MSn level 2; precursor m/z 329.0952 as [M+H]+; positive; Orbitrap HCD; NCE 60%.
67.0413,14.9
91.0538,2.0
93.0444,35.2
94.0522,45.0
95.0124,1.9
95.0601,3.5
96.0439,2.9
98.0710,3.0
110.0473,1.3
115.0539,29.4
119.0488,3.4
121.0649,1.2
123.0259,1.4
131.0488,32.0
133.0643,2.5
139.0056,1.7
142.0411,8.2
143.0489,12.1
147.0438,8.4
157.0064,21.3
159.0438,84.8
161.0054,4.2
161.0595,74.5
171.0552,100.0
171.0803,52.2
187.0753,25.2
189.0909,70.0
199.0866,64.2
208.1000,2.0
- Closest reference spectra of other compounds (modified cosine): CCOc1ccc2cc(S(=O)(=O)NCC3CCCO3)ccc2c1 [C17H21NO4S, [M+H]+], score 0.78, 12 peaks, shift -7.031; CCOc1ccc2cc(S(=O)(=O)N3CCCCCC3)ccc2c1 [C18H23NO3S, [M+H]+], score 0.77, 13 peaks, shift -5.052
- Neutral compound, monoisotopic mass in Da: 328.0882
- Assigned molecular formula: C17H16N2O3S
- Product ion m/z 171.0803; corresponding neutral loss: C5H6N2O2S
- double_bond_equivalents: 11
- SMILES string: CCOc1ccc2cc(S(=O)(=O)Nc3ccncc3)ccc2c1
- Annotated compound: 6-ethoxy-N-(4-pyridinyl)-2-naphthalenesulfonamide
